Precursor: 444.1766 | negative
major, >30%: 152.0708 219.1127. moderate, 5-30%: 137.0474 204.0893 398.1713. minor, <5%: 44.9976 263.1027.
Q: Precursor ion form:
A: [M+HCOO]-
Q: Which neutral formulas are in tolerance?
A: C21H25N3O5 (-2.6 ppm), C14H25N9O3S (-4.3 ppm), C16H28F3N3O3S (-4.9 ppm); 47 CHNOPSFCl formulas within 5 ppm
Q: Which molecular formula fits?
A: C21H25N3O5
Q: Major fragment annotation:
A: 398.1713 C21H24N3O5-; 219.1127 C12H15N2O2-; 152.0708 C8H10NO2-; 137.0474 C7H7NO2-
Q: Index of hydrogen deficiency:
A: 11
Q: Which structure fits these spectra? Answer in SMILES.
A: COc1cccc(NC(=O)Nc2ccc3c(c2)N(C)C(=O)C(C)(C)CO3)c1OC
Q: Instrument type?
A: Orbitrap ID-X
Q: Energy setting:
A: NCE 20%
